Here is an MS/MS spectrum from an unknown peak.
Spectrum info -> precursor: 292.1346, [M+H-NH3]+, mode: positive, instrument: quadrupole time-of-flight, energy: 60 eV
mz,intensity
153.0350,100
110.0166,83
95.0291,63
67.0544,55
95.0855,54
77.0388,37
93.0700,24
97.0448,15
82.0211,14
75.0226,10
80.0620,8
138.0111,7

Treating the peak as [M+H-NH3]+ leaves a neutral of 292.1346 + 16.0193 = 308.1539 Da.
Of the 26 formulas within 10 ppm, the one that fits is C16H21FN2O3 (+0.8 ppm, RDBE 7).
My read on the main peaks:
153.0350 C8H6FO2+, loss of C8H13NO
110.0166 C6H3FO+, loss of C10H16NO2
97.0448 C6H6F+, loss of C10H13NO3
95.0855 C7H11+, loss of C9H8FNO3
95.0291 C6H4F+, loss of C10H15NO3
93.0700 C7H9+, loss of C9H10FNO3
82.0211 C5H3F+, loss of C11H16NO3
77.0388 C6H5+, loss of C10H14FNO3; phenyl
67.0544 C5H7+, loss of C11H12FNO3
Interpreted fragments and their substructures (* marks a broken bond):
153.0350 *C(=O)c1ccc(OC)cc1F
110.0166 *Oc1ccc(*)c(F)c1
97.0448 *c1ccc(*)c(F)c1
95.0855 *C1CCCCCC1*
Candidate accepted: C1CCCCC(NC(=O)c2ccc(OC)cc2F)C1C(N)=O, C16H21FN2O3.
